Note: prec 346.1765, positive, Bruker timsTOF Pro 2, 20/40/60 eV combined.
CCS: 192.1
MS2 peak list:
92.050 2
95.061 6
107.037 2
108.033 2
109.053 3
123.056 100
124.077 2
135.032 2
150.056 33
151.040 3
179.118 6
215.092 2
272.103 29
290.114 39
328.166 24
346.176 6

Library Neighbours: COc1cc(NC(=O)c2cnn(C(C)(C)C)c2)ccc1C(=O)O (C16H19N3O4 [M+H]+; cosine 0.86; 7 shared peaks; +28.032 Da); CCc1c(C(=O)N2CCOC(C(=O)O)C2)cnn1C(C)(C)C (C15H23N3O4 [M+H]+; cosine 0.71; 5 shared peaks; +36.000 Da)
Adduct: [M+H]+
Candidate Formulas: C10H25ClFN7O3 (+0.2 ppm), C11H23N9O2S (-0.9 ppm), C18H23N3O4 (+1.1 ppm), C15H27N3O4S (-8.7 ppm); 47 CHNOPSFCl formulas within 10 ppm
Formula: C18H23N3O4
Precursor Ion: C18H24N3O4+
Fragments: 290.114 C14H16N3O4+, 150.056 C8H8NO2+, 123.056 C6H7N2O+
Groups: carboxylic acid; amide; methoxy; benzene ring; pyrazole
Smiles: c1(NC(=O)c2cnn(C(C)(C)C)c2CC)ccc(C(=O)O)c(OC)c1
Name: 4-(1-tert-butyl-5-ethyl-1H-pyrazole-4-amido)-2-methoxybenzoic acid
